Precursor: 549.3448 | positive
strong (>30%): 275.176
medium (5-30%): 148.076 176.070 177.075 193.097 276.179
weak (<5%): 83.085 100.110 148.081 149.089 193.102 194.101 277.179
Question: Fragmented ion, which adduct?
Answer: [2M+H]+
Question: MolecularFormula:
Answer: C16H22N2O2
Question: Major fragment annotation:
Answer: 275.176 C16H23N2O2+, 193.097 C10H13N2O2+, 176.070 C10H10NO2+, 148.076 C9H10NO+
Question: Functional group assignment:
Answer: amide, benzene ring
Question: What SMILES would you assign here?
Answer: CC(=O)Nc1ccc(CC(=O)NC2CCCCC2)cc1
Question: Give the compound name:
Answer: N-cyclohexyl-2-(4-acetamidophenyl)acetamide
Question: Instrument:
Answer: Bruker timsTOF Pro 2
Question: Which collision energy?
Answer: 40 eV
Question: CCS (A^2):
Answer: 242.2
